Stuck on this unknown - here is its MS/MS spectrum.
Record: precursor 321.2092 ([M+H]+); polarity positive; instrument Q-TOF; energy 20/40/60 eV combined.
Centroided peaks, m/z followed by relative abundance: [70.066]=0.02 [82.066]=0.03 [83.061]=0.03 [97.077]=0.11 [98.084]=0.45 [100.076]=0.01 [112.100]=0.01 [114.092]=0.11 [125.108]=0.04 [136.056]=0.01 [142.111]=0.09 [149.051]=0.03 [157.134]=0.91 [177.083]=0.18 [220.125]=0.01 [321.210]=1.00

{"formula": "C17H25FN4O", "rdbe": "7", "groups": "methoxy; tertiary amine; benzene ring; piperazine; imidazole; aryl fluoride", "smiles": "CCn1c(CN2CCN(CCOC)CC2)nc2cc(F)ccc21"}
